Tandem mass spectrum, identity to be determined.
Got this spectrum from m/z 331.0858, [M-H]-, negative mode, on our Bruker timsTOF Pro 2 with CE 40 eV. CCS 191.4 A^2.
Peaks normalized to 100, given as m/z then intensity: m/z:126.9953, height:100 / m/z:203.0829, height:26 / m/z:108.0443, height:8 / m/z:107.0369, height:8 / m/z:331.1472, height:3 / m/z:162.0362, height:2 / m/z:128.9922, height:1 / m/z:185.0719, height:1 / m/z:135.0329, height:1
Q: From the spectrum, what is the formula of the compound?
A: C17H17ClN2O3
Q: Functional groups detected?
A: amide; benzene ring; pyridine; pyrrolidine; aryl chloride
Q: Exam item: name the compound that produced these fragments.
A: 5-[3-(3-chlorophenoxy)pyrrolidine-1-carbonyl]-2-methyl-1,4-dihydropyridin-4-one
Q: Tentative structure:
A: Cc1cc(=O)c(C(=O)N2CCC(Oc3cccc(Cl)c3)C2)c[nH]1
